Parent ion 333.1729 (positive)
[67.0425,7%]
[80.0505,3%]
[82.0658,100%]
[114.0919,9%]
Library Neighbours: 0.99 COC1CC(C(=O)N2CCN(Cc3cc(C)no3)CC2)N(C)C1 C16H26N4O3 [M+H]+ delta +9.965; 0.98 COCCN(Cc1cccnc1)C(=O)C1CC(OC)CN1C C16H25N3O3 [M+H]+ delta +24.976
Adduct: [M+H]+
Neutral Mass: 332.1649
Formula: C17H21FN4O2
Smiles: COC1CC(C(=O)Nc2cc(-c3cc(C)ccc3F)n[nH]2)N(C)C1
Instrument: Bruker timsTOF Pro 2
Collision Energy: 60 eV
Ccs: 183.1
